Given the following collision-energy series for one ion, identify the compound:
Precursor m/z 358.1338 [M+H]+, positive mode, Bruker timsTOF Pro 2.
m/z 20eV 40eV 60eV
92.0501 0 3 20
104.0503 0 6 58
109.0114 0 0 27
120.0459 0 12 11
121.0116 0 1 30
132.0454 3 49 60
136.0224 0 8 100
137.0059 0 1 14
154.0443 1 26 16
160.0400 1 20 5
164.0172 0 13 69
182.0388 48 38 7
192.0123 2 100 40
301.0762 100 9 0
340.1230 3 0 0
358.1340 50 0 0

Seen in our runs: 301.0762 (C14H13N4O2S+) tops the low-energy scan, 136.0224 (C7H6NS+) tops the high-energy scan.
1. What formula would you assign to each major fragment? 301.0762 C14H13N4O2S+; 192.0123 C9H6NO2S+; 182.0388 C7H8N3OS+; 164.0172 C8H6NOS+; 160.0400 C9H6NO2+; 154.0443 C6H8N3S+; 136.0224 C7H6NS+; 132.0454 C8H6NO+
2. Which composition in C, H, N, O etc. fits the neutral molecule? C17H19N5O2S
3. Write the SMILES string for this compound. O=C(CSc1nncn1C1CC1)Nc1cccc(C(=O)NC2CC2)c1
